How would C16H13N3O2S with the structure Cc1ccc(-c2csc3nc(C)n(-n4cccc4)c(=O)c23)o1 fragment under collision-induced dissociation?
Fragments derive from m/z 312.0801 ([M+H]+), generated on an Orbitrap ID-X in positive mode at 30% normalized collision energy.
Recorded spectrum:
107.060   34.2 / 203.027   17.0 / 205.019   48.5 / 217.043   14.1 /
229.043   22.0 / 245.038   23.3 / 246.046   100.0 / 270.071   23.6 /
312.080   35.4
